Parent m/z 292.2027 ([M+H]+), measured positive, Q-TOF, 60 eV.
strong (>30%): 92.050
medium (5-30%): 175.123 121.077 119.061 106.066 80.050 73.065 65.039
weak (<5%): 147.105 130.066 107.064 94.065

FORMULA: C16H25N3O2
SMILES: COC(C)(C)C(=O)NC1CCN(Cc2ccncc2)CC1
NAME: 2-methoxy-2-methyl-N-{1-[(pyridin-4-yl)methyl]piperidin-4-yl}propanamide
